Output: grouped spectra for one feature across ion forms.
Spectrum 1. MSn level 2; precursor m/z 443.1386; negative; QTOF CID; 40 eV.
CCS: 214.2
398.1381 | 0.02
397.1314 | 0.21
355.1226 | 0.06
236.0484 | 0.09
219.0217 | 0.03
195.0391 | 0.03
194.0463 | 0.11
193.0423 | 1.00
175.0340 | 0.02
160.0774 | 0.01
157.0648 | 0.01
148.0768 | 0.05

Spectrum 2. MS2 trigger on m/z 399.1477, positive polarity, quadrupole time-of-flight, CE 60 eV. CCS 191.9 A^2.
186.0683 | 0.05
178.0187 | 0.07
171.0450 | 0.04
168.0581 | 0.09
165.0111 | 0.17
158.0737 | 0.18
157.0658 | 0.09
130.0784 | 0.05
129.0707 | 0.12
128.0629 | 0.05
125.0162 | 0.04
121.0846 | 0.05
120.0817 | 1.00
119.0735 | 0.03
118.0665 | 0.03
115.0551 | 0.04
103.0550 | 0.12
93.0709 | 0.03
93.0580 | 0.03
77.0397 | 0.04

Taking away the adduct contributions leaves 398.1404 from 443.1386 as [M+HCOO]-, 398.1404 from 399.1477 as [M+H]+.
1. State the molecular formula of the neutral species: C22H23ClN2O3
2. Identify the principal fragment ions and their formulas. from the [M+H]+ precursor, 165.0111 C9H6ClO+; 157.0658 C11H9O+; 129.0707 C10H9+; 120.0817 C8H10N+; 103.0550 C8H7+
3. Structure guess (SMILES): CC(=O)Nc1ccc(CCNC(=O)C2CC23CCOc2ccc(Cl)cc23)cc1
